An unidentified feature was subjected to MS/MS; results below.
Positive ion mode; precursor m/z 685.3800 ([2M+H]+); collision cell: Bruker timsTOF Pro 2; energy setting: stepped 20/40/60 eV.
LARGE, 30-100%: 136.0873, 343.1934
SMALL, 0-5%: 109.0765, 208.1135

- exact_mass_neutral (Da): 342.1856
- Precursor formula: C38H47F2N8O2+
- Main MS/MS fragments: 343.1934 C19H24FN4O+, 136.0873 C7H10N3+
- Formula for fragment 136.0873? C7H10N3+
- Write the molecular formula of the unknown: C19H23FN4O
- Unsaturation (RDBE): 10
- Substructures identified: amide; secondary amine; benzene ring; piperidine; pyrazole; aryl fluoride
- Name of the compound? 4-(2-fluorophenyl)-1-{1-methyl-1H,4H,5H,6H,7H-pyrazolo[4,3-c]pyridine-4-carbonyl}piperidine
- Candidate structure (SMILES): n1cc2c(n1C)CCNC2C(=O)N1CCC(c2ccccc2F)CC1
